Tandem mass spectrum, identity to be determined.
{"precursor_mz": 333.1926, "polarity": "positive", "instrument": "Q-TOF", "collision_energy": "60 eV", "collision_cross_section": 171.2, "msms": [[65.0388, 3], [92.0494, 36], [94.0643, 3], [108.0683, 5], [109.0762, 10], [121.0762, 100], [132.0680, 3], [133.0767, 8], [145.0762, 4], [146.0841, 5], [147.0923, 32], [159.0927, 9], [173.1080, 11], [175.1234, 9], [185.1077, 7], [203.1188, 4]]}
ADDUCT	[M+H]+
FORMULA	C17H24N4O3
SMILES	N1(C(=O)C2CCN(c3ccc(C)cn3)CC2)CCOCC1C(N)=O
